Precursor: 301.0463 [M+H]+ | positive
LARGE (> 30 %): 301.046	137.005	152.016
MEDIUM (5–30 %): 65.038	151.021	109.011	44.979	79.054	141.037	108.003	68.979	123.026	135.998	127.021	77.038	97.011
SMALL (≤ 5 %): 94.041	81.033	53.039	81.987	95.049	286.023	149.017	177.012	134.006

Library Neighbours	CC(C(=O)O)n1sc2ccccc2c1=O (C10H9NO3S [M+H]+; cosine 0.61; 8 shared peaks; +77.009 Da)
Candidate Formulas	C15H12N2OS2 (-0.3 ppm), C7H14ClFN6S2 (-1.2 ppm), C12H13O7P (-2.9 ppm), C12H13FN2O2S2 (-4.1 ppm), C8H10F2N2O8 (-5.0 ppm); 34 CHNOPSFCl formulas within 5 ppm
Formula	C15H12N2OS2
Precursor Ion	C15H13N2OS2+
Fragments	152.016 C7H6NOS+, 151.021 C8H7OS+, 137.005 C7H5OS+
Rdbe	11
Smiles	CSc1cccc(C(=O)Nc2ccc3scnc3c2)c1
Instrument	Orbitrap ID-X, MSn scans merged into one pseudo-MS2
Collision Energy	NCE 20/40/45/60 merged
